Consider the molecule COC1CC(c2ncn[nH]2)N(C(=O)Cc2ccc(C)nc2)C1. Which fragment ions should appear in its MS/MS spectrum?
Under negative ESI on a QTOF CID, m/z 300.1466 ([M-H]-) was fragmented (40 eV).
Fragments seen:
#m/z;Abundance;label
167.094;1000;C7H11N4O-
135.068;560;C6H7N4-
133.052;135;C6H5N4-
93.021;65;C3HN4-
108.056;49;C5H6N3-
68.027;47;C2H2N3-
Collision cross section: 174.4
